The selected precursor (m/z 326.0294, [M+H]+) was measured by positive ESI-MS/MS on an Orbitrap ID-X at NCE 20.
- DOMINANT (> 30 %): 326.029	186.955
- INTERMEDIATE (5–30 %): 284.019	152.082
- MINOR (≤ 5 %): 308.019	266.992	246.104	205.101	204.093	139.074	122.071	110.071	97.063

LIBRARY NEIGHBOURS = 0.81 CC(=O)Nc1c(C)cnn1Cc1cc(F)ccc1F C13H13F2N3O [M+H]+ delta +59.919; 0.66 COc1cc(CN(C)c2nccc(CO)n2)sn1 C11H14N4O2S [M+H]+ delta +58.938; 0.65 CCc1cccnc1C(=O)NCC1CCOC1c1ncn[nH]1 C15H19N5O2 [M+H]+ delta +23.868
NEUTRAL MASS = 325.0226
FORMULA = C13H13BrFN3O
PRECURSOR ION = C13H14BrFN3O+
SMILES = CC(=O)N(Cc1cc(F)ccc1Br)c1cnn(C)c1
